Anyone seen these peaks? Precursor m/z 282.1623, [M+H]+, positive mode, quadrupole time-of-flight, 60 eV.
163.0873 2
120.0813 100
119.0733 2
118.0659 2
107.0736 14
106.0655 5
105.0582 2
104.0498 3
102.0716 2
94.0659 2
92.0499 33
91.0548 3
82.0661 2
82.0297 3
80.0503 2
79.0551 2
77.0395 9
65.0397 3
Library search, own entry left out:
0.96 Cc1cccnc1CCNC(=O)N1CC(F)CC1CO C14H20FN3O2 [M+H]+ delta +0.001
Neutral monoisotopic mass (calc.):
281.1540
Candidate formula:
C14H20FN3O2
Peak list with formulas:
120.0813 C8H10N+; 107.0736 C4H10FNO+; 106.0655 C7H8N+; 92.0499 C6H6N+; 91.0548 C7H7+
Anyone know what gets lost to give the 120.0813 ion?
C6H11FN2O2
Structure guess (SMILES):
Cc1ccc(CCNC(=O)N2CC(F)CC2CO)nc1
